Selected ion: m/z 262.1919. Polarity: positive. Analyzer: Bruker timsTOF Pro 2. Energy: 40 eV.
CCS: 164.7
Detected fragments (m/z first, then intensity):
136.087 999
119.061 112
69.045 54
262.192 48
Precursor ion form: [M+H]+
Which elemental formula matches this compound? C15H23N3O
Formula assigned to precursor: C15H24N3O+
Key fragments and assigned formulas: 136.087 C7H10N3+, 119.061 C7H7N2+
Functional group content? alcohol, pyrimidine
Structure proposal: OCC1CCCCCC1Nc1ccnc(C2CC2)n1
